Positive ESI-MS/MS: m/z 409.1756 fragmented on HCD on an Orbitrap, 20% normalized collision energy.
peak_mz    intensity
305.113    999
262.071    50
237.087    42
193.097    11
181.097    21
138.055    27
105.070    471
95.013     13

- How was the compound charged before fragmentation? [M+H]+
- From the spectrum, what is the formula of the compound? C23H24N2O5
- Annotated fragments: 305.113 C15H17N2O5+; 237.087 C11H13N2O4+; 105.070 C8H9+
- In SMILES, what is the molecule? CC(Oc1coc(CN2CCN(C(=O)c3ccco3)CC2)cc1=O)c1ccccc1
